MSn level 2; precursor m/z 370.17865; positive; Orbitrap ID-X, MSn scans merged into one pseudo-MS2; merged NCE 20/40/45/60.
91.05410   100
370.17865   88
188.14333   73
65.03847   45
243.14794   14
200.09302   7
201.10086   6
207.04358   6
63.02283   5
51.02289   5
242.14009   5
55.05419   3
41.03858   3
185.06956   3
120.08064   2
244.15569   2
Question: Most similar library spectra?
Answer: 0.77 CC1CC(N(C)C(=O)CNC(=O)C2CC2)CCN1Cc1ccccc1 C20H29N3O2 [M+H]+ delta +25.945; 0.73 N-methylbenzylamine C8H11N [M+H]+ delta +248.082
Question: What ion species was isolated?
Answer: [M+H]+
Question: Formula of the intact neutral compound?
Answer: C20H24ClN5
Question: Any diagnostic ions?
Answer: 91.05410 = benzyl/tropylium
Question: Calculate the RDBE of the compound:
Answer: 11
Question: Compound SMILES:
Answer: c1c[nH]c2nc(Cl)nc(N(C)C3CN(Cc4ccccc4)CCC3C)c12
